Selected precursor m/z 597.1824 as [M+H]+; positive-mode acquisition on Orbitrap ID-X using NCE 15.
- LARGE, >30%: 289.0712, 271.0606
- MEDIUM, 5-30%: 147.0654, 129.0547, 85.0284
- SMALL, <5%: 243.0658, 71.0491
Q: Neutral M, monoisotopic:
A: 596.1741
Q: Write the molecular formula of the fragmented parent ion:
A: C27H33O15+
Q: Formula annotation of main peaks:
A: 289.0712 C15H13O6+, 271.0606 C15H11O5+, 129.0547 C6H9O3+
Q: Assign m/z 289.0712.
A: C15H13O6+
Q: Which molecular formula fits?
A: C27H32O15
Q: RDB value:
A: 12
Q: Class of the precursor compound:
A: Flavonoid glycosides
Q: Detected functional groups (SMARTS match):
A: ketone, phenol, alcohol, glycoside, benzene ring
Q: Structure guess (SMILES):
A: CC1OC(OCC2OC(Oc3cc(O)cc4c3C(=O)C(O)(Cc3ccc(O)cc3)O4)C(O)C(O)C2O)C(O)C(O)C1O
